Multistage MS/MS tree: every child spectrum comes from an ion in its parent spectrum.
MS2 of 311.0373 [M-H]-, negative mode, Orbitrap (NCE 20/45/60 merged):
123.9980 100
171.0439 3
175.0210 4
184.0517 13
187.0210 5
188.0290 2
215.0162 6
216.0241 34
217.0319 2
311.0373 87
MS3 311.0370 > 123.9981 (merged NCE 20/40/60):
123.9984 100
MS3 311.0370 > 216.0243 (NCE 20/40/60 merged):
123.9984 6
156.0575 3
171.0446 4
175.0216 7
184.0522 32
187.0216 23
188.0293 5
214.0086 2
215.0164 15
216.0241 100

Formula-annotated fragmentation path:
C17H11O4S- -(C11H7O3)-> C6H4OS-
C17H11O4S- -(C5H3O2)-> C12H8O2S-
Formula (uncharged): C17H12O4S
Deduced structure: O=C(Oc1ccc(Sc2ccc(O)cc2)cc1)c1ccco1
Compound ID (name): 4-[(4-hydroxyphenyl)sulfanyl]phenyl 2-furoate
